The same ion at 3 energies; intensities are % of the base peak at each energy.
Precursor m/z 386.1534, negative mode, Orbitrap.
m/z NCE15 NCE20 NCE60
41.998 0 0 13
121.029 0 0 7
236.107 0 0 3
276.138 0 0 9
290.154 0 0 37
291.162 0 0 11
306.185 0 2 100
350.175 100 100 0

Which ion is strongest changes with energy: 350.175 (C22H24NO3-) at the low end, 306.185 (C21H24NO-) at the high end.
Precursor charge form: [M+Cl]-
Which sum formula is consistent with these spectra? C22H25NO3
Can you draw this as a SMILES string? CC1(C)CCC(C)(C)c2cc(NC(=O)c3ccc(C(=O)O)cc3)ccc21
Identity: Tamibarotene
